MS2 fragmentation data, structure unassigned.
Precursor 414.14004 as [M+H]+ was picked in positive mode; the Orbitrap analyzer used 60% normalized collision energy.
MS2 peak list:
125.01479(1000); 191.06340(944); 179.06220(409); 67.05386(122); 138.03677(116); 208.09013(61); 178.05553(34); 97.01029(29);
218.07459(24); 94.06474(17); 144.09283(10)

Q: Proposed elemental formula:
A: C22H24ClN3OS
Q: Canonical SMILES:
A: Cn1cc(-c2cccs2)nc1CCNC(=O)C1(c2ccc(Cl)cc2)CCCC1
